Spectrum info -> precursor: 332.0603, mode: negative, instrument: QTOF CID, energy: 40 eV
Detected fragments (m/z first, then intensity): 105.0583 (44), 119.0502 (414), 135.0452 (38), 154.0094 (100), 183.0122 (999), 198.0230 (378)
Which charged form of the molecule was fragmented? [M-H]-
Formula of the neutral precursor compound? C16H15NO5S
Which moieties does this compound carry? carboxylic acid, aniline nitrogen, sulfonamide, benzene ring
Structure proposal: Cc1c(NS(=O)(=O)c2ccc3c(c2)COC3)cccc1C(=O)O
